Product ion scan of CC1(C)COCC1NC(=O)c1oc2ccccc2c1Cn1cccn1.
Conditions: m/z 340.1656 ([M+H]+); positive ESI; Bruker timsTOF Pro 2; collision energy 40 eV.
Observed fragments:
30-100%: 159.045, 174.056, 133.065, 131.050, 272.129. 5-30%: 105.071, 172.076, 112.076.
Ion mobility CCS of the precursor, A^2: 184.5
